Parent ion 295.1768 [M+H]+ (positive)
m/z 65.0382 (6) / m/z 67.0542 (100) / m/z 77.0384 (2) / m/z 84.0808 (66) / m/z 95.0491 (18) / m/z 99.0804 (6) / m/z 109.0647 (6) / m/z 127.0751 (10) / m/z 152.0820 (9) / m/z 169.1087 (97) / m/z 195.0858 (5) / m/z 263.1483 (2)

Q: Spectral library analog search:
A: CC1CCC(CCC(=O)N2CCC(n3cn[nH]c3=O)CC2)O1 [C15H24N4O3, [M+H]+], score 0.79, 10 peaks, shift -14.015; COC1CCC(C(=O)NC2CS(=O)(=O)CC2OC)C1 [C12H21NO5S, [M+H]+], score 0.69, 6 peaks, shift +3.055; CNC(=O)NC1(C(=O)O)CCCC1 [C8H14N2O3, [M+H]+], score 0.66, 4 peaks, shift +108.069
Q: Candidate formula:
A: C14H22N4O3
Q: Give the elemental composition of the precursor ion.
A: C14H23N4O3+
Q: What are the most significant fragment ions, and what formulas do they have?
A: 169.1087 C7H13N4O+; 127.0751 C7H11O2+; 95.0491 C6H7O+; 84.0808 C5H10N+; 67.0542 C5H7+
Q: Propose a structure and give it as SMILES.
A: C1CN(C(=O)C2CCC(OC)C2)CCC1n1cn[nH]c1=O
Q: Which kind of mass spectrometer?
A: Bruker timsTOF Pro 2
Q: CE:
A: 40 eV
Q: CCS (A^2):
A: 166.8
